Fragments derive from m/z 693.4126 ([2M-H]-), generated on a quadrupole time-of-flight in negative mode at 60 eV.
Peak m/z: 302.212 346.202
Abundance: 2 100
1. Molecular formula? C20H29NO4
2. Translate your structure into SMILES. CC(C)COc1ccc(C(C)(C)C(=O)N2CCC(C(=O)O)CC2)cc1
